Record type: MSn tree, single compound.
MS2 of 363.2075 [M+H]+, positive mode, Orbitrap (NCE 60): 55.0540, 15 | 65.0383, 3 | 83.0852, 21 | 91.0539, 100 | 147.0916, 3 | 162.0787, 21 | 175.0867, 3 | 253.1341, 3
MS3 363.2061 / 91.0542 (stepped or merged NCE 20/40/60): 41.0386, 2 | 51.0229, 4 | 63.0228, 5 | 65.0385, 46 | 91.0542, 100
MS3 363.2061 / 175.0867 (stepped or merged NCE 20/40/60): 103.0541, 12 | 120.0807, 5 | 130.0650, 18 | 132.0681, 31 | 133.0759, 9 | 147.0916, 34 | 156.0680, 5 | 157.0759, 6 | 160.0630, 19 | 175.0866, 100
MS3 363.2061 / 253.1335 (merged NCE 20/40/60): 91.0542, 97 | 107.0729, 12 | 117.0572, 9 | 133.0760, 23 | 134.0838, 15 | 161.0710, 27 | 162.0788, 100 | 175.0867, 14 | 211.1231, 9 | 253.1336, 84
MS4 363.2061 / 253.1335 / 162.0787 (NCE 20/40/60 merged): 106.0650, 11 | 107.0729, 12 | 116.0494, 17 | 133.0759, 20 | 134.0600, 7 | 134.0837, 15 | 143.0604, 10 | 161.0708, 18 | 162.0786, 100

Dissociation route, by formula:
C23H27N2O2+, minus C16H20N2O2 gives C7H7+
C23H27N2O2+, minus C13H16O gives C10H11N2O+
C23H27N2O2+, minus C7H10O gives C16H17N2O+, minus C7H7 gives C9H10N2O+
- Composition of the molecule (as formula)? C23H26N2O2
- Deduced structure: O=C(Nc1ccc2c(c1)CCC(=O)N2Cc1ccccc1)C1CCCCC1
- Compound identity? N-(1-benzyl-2-oxo-1,2,3,4-tetrahydroquinolin-6-yl)cyclohexanecarboxamide
